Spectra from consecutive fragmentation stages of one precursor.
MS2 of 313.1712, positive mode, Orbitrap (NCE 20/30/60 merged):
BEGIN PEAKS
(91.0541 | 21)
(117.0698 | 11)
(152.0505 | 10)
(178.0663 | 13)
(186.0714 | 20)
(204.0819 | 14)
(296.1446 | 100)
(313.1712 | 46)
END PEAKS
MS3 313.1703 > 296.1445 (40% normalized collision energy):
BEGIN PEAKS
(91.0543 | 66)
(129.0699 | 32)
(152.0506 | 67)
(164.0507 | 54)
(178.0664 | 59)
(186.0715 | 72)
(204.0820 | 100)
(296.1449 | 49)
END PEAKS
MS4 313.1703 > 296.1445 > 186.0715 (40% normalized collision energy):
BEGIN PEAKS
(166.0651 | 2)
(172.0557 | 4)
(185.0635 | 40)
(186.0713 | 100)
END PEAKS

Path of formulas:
C19H22FN2O+ -(H3N)-> C19H19FNO+ -(C7H10O)-> C12H9FN+
1. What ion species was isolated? [M+H]+
2. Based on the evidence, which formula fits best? C19H21FN2O
3. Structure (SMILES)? NC(=O)c1c(F)cccc1N1CCC(Cc2ccccc2)CC1
